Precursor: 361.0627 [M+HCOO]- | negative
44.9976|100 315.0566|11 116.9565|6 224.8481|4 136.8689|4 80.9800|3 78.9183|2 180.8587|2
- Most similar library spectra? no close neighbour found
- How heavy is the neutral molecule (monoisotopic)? 316.0648
- Formula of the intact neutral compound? C13H17ClN2O3S
- Write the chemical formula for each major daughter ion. 315.0566 C13H16ClN2O3S-
- Which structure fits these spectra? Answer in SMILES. c1(Cl)cnccc1OC1CCN(S(=O)(=O)C2CC2)CC1
- MS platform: Orbitrap ID-X
- CE: NCE 15/20/60 merged
